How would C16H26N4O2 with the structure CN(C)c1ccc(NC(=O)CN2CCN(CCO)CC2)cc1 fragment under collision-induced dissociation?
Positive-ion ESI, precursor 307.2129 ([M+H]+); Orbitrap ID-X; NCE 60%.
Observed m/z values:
**MAJOR** 70.0647 [C4H8N+], 98.0834 [C5H10N2+], 100.0752 [C5H10NO+], 143.1175 [C7H15N2O+]
**MODERATE** 56.0492 [C3H6N+], 58.0648 [C3H8N+], 128.0940 [C6H12N2O+], 149.1069 [C9H13N2+]
